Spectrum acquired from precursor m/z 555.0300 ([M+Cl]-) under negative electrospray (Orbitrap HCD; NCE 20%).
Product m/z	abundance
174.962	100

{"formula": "C20H17ClF4N4O4S", "fragments": "174.962 C6H4ClO2S-", "class": "Organoheterocyclic compounds > Azoles > Oxadiazoles", "smiles": "NC(=O)C(CCC(F)(F)F)N(Cc1ccc(-c2ncon2)cc1F)S(=O)(=O)c1ccc(Cl)cc1", "name": "Avagacestat"}
